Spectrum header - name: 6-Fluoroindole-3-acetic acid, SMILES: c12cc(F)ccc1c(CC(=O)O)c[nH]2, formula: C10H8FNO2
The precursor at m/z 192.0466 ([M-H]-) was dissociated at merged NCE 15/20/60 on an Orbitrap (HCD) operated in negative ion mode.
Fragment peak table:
tall (above 30% of base peak): 148.056 | medium (5-30%): 146.040	126.034 | short (below 5%): 192.046
